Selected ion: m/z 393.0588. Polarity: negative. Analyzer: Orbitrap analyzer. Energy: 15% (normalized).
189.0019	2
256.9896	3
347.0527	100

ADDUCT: [M+HCOO]-
FORMULA: C13H12ClF3N4O2
FRAGMENTS: 347.0527 C13H11ClF3N4O2-
SMILES: Cc1ccc(NC(=O)Cn2nc(C(F)(F)F)n(C)c2=O)cc1Cl
